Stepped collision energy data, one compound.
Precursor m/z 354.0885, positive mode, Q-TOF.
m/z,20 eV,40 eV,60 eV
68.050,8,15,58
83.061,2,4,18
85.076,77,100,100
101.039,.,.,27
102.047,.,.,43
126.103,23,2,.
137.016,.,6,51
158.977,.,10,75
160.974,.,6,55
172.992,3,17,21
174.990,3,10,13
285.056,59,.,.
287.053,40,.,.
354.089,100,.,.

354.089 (C15H18Cl2N5O+) dominates at low energy and 85.076 (C4H9N2+) at high energy.
adduct	[M+H]+
fragments	285.056 C13H15Cl2N2O+; 172.992 C8H7Cl2+; 158.977 C7H5Cl2+; 137.016 C8H6Cl+; 102.047 C8H6+; 101.039 C8H5+; 85.076 C4H9N2+; 83.061 C4H7N2+
formula	C15H17Cl2N5O
smiles	NC1CN(C(=O)CCc2ccc(Cl)c(Cl)c2)CC1n1ccnn1
